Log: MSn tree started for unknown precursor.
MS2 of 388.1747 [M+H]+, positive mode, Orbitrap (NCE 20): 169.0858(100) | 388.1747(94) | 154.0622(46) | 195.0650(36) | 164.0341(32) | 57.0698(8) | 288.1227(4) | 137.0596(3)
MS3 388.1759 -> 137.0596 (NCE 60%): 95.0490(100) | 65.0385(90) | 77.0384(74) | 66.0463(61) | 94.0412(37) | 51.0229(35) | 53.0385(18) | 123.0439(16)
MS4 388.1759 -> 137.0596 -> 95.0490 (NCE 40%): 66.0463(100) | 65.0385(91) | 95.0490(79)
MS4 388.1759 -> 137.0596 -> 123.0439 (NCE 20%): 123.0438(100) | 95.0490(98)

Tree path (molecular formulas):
C21H26NO6+ -(C13H17NO4)-> C8H9O2+ -(C2H2O)-> C6H7O+
C21H26NO6+ -(C13H17NO4)-> C8H9O2+ -(CH2)-> C7H7O2+
Question: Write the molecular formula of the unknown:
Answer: C21H25NO6
Question: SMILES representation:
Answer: COc1cc(C(=O)Nc2ccc(C(=O)OCC(C)C)cc2)cc(OC)c1OC
Question: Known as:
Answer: Isobutyl 4-(3,4,5-trimethoxybenzamido)benzoate
